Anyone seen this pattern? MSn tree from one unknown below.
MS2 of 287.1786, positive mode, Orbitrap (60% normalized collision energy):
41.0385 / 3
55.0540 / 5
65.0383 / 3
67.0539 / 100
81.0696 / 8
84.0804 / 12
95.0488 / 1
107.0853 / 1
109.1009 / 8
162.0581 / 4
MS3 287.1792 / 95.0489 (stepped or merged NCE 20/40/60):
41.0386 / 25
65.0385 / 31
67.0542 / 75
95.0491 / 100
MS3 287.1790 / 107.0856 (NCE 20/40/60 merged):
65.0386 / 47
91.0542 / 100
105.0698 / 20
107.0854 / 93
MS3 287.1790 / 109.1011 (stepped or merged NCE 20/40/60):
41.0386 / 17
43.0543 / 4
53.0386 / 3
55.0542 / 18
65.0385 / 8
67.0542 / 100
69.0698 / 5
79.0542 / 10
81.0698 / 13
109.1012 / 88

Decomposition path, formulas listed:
C14H27N2O2S+, minus C6H16N2O2S gives C8H11+
C14H27N2O2S+, minus C6H14N2O2S gives C8H13+
- Which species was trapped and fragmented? [M+H]+
- Predicted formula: C14H26N2O2S
- Which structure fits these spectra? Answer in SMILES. C1CC2(CCCC2)C1NC1CCCN(S(C)(=O)=O)C1
